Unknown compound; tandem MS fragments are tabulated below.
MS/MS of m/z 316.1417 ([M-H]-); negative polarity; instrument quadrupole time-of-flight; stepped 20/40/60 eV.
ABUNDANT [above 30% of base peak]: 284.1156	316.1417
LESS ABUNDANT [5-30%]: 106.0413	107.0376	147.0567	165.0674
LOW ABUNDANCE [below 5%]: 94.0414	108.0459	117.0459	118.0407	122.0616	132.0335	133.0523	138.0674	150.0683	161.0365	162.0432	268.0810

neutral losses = CH4O (methanol) to 284.1156
formula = C15H19N5O3
smiles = COc1cc(C(=O)N2CC(OC)CC2c2ncn[nH]2)cc(C)n1
